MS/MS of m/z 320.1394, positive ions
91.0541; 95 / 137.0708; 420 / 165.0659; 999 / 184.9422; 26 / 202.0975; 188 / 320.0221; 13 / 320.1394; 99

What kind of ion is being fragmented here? [M+H]+
Theoretical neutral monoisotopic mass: 319.1332
Formulas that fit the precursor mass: C11H19ClFN7O (-0.8 ppm), C9H23F2N5OS2 (+2.9 ppm), C13H23Cl2N5 (-2.9 ppm), C16H18FN3O3 (-3.4 ppm), C9H23FN3O6P (+4.0 ppm); 21 CHNOPSFCl formulas within 5 ppm
Anyone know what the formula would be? C16H18FN3O3
Which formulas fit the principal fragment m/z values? 165.0659 C8H9N2O2+, 137.0708 C7H9N2O+, 91.0541 C7H7+
Any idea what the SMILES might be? Cc1ccc(=O)n(C(C)C(=O)NCCOc2ccc(F)cc2)n1
MS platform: Orbitrap ID-X
CE: NCE 20%
